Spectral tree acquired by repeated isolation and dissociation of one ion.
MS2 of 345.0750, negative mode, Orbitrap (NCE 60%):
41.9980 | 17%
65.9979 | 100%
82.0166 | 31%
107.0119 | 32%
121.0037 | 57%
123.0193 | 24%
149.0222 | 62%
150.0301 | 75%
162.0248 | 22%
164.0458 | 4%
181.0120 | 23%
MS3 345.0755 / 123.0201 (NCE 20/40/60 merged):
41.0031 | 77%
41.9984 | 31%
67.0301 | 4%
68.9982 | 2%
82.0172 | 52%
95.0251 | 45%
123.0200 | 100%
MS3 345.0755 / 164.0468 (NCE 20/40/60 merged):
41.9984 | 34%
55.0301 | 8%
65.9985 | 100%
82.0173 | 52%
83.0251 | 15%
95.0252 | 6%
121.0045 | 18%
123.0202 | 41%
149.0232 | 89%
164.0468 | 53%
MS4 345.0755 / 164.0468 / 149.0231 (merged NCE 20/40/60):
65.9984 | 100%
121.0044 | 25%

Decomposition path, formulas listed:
C16H14ClN4O3-, minus C9H8ClNO gives C7H6N3O2-, minus CH3 gives C6H3N3O2-
ADDUCT: [M-H]-
FORMULA: C16H15ClN4O3
SMILES: Cc1noc2ncn(CC(=O)NCCc3ccccc3Cl)c(=O)c12
NAME: N-[2-(2-CHLOROPHENYL)ETHYL]-2-{3-METHYL-4-OXO-4H,5H-[1,2]OXAZOLO[5,4-D]PYRIMIDIN-5-YL}ACETAMIDE
